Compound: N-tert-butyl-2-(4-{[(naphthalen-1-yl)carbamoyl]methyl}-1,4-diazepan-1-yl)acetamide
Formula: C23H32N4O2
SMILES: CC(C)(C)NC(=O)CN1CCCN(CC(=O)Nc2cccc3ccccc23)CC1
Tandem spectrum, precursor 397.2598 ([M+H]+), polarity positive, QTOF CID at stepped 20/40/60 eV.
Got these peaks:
**Strong (over 30%)** 397.2609
**Medium (5 to 30%)** 112.1000, 125.1078, 296.1758, 156.0814, 226.1917, 182.0605, 82.0657
